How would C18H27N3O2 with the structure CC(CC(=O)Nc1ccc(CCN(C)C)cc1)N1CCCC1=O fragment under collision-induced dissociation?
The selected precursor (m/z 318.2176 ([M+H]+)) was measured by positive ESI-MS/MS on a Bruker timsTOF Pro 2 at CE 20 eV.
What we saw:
strong (>30%): 154.087 318.218
medium (5-30%): 112.076
weak (<5%): 273.160
Ion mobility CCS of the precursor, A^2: 171.8
